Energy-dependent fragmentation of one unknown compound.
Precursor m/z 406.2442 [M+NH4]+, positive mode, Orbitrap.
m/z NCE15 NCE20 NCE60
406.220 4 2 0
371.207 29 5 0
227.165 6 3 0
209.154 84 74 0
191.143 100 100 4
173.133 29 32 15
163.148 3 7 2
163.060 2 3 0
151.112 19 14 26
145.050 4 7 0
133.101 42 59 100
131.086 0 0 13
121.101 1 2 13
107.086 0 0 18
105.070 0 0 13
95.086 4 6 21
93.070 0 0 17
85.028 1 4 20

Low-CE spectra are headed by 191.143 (C13H19O+); high-CE spectra are headed by 133.101 (C10H13+).
Question: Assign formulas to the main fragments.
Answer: 371.207 C19H31O7+; 209.154 C13H21O2+; 191.143 C13H19O+; 173.133 C13H17+; 151.112 C10H15O+; 133.101 C10H13+; 131.086 C10H11+; 121.101 C9H13+
Question: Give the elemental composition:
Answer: C19H32O8
Question: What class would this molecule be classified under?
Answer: Lipids and lipid-like molecules > Prenol lipids > Terpene glycosides
Question: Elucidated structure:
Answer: C1(OC2OC(CO)C(O)C(O)C2O)C(C)=C(CCC(C)=O)C(C)(C)CC1O
